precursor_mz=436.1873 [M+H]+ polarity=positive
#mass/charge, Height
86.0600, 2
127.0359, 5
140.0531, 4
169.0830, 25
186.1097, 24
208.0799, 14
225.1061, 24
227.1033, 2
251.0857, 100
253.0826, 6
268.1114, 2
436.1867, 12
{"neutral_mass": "435.1792", "formula": "C22H27F2N3O2S", "rdbe": "10", "name": "1-[1-(2,4-difluorophenyl)butyl]-3-(4-oxo-4-{4H,5H,6H,7H-thieno[3,2-c]pyridin-5-yl}butyl)urea", "smiles": "CCCC(NC(=O)NCCCC(=O)N1CCc2sccc2C1)c1ccc(F)cc1F", "instrument": "Bruker timsTOF Pro 2", "collision_energy": "20 eV", "ccs": "210.6"}
